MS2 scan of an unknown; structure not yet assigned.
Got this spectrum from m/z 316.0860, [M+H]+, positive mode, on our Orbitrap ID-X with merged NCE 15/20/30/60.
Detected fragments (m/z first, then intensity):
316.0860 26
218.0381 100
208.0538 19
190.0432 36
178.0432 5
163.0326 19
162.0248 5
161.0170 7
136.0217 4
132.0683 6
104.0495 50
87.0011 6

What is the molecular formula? C14H13N5O2S. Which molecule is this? N-(5-methyl-3-isoxazolyl)-2-[(1-phenyl-1H-1,2,4-triazol-5-yl)sulfanyl]acetamide. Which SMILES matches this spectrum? N(C(=O)CSc1ncnn1-c1ccccc1)c1cc(C)on1.
